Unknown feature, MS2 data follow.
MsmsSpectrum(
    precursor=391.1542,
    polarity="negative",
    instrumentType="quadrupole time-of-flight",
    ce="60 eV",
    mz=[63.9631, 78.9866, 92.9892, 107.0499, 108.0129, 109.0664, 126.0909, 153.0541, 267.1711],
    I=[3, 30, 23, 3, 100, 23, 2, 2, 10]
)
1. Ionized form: [M+HCOO]-
2. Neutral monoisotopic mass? 346.1562
3. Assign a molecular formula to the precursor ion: C16H27N2O7S-
4. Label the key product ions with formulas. 267.1711 C14H23N2O3-, 109.0664 C7H9O-, 108.0129 C2H6NO2S-, 107.0499 C7H7O-, 92.9892 CH3NO2S-, 78.9866 CH3O2S-, 63.9631 O2S-
5. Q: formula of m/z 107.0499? C7H7O-
6. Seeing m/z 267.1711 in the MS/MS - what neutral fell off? C2H4O4S
7. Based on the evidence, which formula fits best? C15H26N2O5S
8. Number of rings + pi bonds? 4
9. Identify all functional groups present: carboxylic acid, amide, sulfonamide, piperidine
10. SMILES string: CN(C1CCN(C(=O)C2CCCC(C(=O)O)C2)CC1)S(C)(=O)=O
